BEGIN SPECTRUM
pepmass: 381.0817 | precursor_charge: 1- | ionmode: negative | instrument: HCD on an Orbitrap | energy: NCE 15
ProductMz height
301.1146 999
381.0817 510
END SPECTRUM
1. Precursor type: [M+Cl]-
2. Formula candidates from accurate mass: C12H18N4O8 (-0.5 ppm), C18H16F2N2O3 (-1.7 ppm), C18H19ClF4 (+3.3 ppm), C20H20ClFO2 (-3.7 ppm), C9H24ClN6O2PS (+4.4 ppm); 47 CHNOPSFCl formulas within 5 ppm
3. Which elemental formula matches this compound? C18H16F2N2O3
4. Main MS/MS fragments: 301.1146 C17H15F2N2O-
5. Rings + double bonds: 11
6. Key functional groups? amide, carbamate, benzene ring, aryl fluoride
7. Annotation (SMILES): c1(F)cccc(F)c1C(=O)NCC1CN(c2ccc(C)cc2)C(=O)O1
